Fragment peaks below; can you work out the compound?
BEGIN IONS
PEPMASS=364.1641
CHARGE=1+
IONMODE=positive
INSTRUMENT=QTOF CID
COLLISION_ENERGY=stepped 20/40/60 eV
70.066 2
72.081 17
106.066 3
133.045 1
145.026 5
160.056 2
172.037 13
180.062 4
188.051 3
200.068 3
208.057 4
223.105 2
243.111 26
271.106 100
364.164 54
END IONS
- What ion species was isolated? [M+H]+
- Composition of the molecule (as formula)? C19H20F3N3O
- What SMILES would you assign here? CN(CCc1ccccn1)C1CCN(c2ccccc2C(F)(F)F)C1=O
